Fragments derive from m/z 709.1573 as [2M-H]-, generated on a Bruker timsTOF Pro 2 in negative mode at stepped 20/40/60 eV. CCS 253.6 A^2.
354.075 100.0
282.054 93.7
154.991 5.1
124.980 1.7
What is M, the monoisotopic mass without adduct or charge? 355.0823. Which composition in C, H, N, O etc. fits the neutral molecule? C16H18ClNO6. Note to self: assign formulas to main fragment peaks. 354.075 C16H17ClNO6-, 282.054 C13H13ClNO4-, 154.991 C7H4ClO2-. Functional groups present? carboxylic acid; amide; benzene ring; aryl chloride. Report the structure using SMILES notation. O=C(O)CCN(C(=O)c1cc(Cl)c2c(c1)OCO2)C1CCOCC1.
